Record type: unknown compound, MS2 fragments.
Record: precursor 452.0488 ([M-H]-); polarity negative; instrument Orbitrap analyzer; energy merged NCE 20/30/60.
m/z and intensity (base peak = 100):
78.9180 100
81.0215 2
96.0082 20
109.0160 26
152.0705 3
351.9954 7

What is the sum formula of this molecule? C23H20BrNO4
What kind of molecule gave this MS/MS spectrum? Lignans, neolignans and related compounds > Aryltetralin lignans
Putative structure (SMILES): CC(C)C(C(=O)O)N1C(=O)C2C3c4ccccc4C(Br)(c4ccccc43)C2C1=O
